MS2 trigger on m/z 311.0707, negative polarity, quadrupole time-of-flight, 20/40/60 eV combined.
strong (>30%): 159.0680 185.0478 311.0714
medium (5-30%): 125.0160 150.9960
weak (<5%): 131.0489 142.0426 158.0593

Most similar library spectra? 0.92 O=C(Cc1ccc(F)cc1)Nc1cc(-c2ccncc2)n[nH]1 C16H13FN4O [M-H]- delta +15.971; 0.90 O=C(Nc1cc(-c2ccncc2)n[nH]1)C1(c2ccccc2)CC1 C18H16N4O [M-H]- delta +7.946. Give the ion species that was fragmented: [M-H]-. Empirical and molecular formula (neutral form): C16H13ClN4O. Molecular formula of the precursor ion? C16H12ClN4O-. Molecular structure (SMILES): c1(NC(=O)Cc2cccc(Cl)c2)cccc(-c2nnc[nH]2)c1.
